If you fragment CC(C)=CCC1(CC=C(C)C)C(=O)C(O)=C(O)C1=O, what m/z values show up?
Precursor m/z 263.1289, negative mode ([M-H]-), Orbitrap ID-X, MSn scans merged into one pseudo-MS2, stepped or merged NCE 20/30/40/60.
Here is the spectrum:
41.0031 500
67.0188 226
96.9930 135
107.0503 57
109.0660 248
110.0010 67
123.0087 172
124.9879 127
125.9956 416
137.9958 223
151.0034 151
165.0556 999
193.0504 557
194.0576 527
263.1276 506
